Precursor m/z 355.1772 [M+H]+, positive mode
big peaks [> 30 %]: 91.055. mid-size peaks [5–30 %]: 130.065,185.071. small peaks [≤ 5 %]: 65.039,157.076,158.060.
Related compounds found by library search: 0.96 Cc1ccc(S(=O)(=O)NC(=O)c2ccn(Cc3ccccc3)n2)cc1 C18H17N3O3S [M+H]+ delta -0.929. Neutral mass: 354.1692. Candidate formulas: C16H31FO3S2 (+0.2 ppm), C19H22N4O3 (+2.1 ppm), C10H27N8O2PS (-4.5 ppm); 51 CHNOPSFCl formulas within 10 ppm. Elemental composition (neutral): C19H22N4O3. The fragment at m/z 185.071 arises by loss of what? C8H14N2O2. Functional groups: amide; benzene ring; pyrrolidine; pyrazole. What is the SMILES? NC(=O)C12CCOCC1CN(C(=O)c1ccn(Cc3ccccc3)n1)C2. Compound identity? (3aR,7aR)-2-(1-benzyl-1H-pyrazole-3-carbonyl)-octahydropyrano[3,4-c]pyrrole-7a-carboxamide. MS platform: Bruker timsTOF Pro 2. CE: 60 eV. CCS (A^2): 187.8.
